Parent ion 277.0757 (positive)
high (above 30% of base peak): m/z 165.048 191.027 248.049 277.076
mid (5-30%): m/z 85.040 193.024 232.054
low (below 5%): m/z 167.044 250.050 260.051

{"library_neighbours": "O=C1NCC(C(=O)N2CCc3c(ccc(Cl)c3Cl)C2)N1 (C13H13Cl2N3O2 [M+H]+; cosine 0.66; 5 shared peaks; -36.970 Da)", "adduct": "[M+H]+", "neutral_mass": "276.0681", "candidate_formulas": "C12H12N4O2S (+1.2 ppm), C8H17FO7S (+1.9 ppm), C9H11ClF2N6 (-6.4 ppm), C9H18F2O3S2 (+6.8 ppm), C6H17ClN4O4S (+9.1 ppm); 44 CHNOPSFCl formulas within 10 ppm", "formula": "C12H12N4O2S", "groups": "amide, urea, benzene ring, thiazole", "name": "N-(6-methyl-1,3-benzothiazol-2-yl)-2-oxoimidazolidine-4-carboxamide", "smiles": "Cc1ccc2nc(NC(=O)C3CNC(=O)N3)sc2c1", "instrument": "Bruker timsTOF Pro 2", "collision_energy": "20 eV", "ccs": "157.2"}
